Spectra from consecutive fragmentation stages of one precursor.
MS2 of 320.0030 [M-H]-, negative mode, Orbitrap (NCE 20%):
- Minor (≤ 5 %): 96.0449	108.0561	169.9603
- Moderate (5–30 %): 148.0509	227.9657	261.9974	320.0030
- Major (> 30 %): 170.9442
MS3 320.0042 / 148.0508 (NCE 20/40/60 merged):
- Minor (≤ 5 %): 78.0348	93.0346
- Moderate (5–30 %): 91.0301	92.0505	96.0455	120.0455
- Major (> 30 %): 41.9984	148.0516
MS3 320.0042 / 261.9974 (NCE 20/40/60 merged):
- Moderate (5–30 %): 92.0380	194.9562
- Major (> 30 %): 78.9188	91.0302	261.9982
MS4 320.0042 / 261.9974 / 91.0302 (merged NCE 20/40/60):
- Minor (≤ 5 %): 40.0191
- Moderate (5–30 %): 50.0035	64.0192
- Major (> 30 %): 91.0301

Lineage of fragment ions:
C13H11BrN3O2-, minus C6H5BrO gives C7H6N3O-
C13H11BrN3O2-, minus C2H2O2 gives C11H9BrN3-, minus C6H6BrN gives C5H3N2-
- Chemical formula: C13H12BrN3O2
- Annotated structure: c1cc(Br)ccc1OCC(=O)NN=Cc1ccc[nH]1
